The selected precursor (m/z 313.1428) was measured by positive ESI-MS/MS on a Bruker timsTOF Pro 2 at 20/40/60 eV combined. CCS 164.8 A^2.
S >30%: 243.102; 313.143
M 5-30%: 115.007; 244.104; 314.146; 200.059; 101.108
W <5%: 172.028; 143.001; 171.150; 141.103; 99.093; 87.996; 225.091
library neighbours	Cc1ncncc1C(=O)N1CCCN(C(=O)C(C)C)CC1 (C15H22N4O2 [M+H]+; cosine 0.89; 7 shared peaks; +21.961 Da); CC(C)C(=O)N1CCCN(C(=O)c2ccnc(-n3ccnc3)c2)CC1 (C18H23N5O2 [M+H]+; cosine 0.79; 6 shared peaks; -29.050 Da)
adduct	[M+H]+
candidate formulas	C14H21ClN4O2 (+0.7 ppm), C12H17FN6O3 (+2.9 ppm), C15H16N6O2 (+6.6 ppm), C7H17F5N6O2 (+7.1 ppm), C11H21FN2O7 (+7.2 ppm); 42 CHNOPSFCl formulas within 10 ppm
formula	C14H21ClN4O2
fragments	243.102 C10H16ClN4O+; 200.059 C8H11ClN3O+; 172.028 C6H7ClN3O+; 115.007 C4H4ClN2+; 101.108 C5H13N2+
groups	amide, pyrazole, aryl chloride
smiles	CC(C)C(=O)N1CCCN(C(=O)Cn2cc(Cl)cn2)CC1
